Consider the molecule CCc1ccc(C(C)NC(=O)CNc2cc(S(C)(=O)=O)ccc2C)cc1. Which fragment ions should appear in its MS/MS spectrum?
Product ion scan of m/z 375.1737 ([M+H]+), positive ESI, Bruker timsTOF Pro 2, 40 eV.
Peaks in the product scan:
mz = [91.0546, 105.0705, 133.1017, 198.0596]
height = [33, 441, 1000, 442]
annotation = ["C7H7+", "C8H9+", "C10H13+", "C9H12NO2S+"]
Collision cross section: 187.9
